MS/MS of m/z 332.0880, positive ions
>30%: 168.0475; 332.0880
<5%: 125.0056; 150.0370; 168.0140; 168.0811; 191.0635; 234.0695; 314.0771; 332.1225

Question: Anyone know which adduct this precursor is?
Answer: [M+H]+
Question: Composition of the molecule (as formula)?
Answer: C16H17N3OS2
Question: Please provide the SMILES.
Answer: c1ccc(-c2cc(C)n(CCNC(=O)c3cc(C)cs3)n2)s1
Question: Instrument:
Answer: Orbitrap ID-X
Question: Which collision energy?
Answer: NCE 20%
